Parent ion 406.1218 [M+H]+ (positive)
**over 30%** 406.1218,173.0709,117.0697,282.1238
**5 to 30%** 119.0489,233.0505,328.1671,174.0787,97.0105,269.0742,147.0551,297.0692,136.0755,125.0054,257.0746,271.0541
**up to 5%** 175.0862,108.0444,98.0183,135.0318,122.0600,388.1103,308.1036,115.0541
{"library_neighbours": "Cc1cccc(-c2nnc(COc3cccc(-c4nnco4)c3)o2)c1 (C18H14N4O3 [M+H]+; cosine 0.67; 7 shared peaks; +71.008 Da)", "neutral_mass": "405.1147", "candidate_formulas": "C22H19N3O3S (-0.5 ppm), C23H12FN7 (+1.7 ppm), C19H20FN3O4S (-3.3 ppm), C16H24ClN3O5S (+4.9 ppm); 85 CHNOPSFCl formulas within 5 ppm", "formula": "C22H19N3O3S", "fragments": "282.1238 C16H16N3O2+; 233.0505 C12H11NO2S+; 174.0787 C10H10N2O+; 173.0709 C10H9N2O+; 147.0551 C8H7N2O+; 136.0755 C8H10NO+; 119.0489 C8H7O+; 97.0105 C5H5S+", "name": "N-(4-{[5-(2-METHYLPHENYL)-1,3,4-OXADIAZOL-2-YL]METHOXY}PHENYL)-2-(THIOPHEN-2-YL)ACETAMIDE", "smiles": "Cc1ccccc1-c1nnc(COc2ccc(NC(=O)Cc3cccs3)cc2)o1", "instrument": "Orbitrap ID-X", "collision_energy": "NCE 20%"}
